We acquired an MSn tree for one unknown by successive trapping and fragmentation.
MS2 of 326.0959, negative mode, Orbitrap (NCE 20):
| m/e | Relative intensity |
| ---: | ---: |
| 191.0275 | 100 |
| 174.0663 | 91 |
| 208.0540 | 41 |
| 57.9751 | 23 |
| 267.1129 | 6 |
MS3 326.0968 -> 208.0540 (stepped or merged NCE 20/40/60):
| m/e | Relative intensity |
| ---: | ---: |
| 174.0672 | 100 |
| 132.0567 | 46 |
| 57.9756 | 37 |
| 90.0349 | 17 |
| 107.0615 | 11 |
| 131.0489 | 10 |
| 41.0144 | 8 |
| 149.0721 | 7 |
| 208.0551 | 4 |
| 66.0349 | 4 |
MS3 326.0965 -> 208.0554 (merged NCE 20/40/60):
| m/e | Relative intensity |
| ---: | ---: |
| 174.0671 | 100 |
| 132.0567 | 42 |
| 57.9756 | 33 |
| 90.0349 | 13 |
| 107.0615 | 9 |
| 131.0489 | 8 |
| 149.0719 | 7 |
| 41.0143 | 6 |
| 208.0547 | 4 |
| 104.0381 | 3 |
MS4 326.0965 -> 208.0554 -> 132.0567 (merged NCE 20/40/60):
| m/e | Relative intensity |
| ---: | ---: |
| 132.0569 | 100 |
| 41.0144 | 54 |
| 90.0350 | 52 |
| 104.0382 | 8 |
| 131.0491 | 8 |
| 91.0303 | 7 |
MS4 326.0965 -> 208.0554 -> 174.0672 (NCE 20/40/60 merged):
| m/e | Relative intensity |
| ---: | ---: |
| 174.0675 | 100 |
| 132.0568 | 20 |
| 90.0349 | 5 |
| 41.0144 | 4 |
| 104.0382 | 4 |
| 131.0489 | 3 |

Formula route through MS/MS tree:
C17H16N3O2S- -(C8H6O)-> C9H10N3OS- -(H2S)-> C9H8N3O-
Question: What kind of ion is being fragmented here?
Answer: [M-H]-
Question: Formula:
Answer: C17H17N3O2S
Question: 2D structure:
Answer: CC(=O)Nc1cccc(NC(=S)NC(=O)Cc2ccccc2)c1
